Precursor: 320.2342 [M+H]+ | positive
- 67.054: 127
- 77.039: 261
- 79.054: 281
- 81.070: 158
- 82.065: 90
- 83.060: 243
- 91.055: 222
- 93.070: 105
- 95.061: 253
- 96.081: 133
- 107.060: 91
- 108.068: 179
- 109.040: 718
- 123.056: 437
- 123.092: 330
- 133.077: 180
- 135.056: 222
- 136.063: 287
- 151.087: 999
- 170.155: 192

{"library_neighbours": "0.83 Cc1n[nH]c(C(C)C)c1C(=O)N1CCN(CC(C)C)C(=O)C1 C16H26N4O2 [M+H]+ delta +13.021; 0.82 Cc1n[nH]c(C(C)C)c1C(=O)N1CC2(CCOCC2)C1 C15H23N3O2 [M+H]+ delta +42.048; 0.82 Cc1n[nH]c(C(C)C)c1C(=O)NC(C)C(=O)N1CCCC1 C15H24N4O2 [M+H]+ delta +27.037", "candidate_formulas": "C17H34ClNO2 (-2.8 ppm), C18H29N3O2 (+3.0 ppm), C15H33N3O2S (-7.6 ppm); 10 CHNOPSFCl formulas within 10 ppm", "formula": "C18H29N3O2", "fragments": "151.087 C8H11N2O+, 136.063 C7H8N2O+, 135.056 C7H7N2O+, 123.092 C7H11N2+, 109.040 C5H5N2O+, 83.060 C4H7N2+, 79.054 C6H7+, 77.039 C6H5+", "smiles": "C1OCCCC1C1CCN(C(=O)c2c(C)n[nH]c2C(C)C)CC1", "instrument": "Bruker timsTOF Pro 2", "collision_energy": "60 eV", "ccs": "188.5"}
